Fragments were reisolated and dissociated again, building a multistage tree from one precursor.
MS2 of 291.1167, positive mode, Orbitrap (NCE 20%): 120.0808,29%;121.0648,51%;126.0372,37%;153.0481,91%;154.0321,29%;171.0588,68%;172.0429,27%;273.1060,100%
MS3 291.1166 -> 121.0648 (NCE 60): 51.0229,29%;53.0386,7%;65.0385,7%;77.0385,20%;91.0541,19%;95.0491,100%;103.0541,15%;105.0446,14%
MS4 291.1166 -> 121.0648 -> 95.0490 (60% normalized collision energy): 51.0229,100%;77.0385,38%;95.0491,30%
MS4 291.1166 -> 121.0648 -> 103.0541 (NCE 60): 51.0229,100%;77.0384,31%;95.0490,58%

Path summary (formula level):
C15H19N2O2S+ -(C7H10N2OS)-> C8H9O+ -(C2H2)-> C6H7O+
C15H19N2O2S+ -(C7H10N2OS)-> C8H9O+ -(H2O)-> C8H7+
1. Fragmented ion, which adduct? [M+H]+
2. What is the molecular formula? C15H18N2O2S
3. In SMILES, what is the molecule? CCc1nc(CC(=O)NC(CO)c2ccccc2)cs1
